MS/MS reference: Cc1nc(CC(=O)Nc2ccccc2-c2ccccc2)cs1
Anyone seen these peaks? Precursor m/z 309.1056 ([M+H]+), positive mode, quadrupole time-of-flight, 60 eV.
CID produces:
tall [above 30% of base peak] at m/z 112.022 / 70.995.
medium [5-30%] at m/z 217.088 / 216.081 / 170.097 / 167.074 / 153.068 / 152.062.
CCS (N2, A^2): 169.5
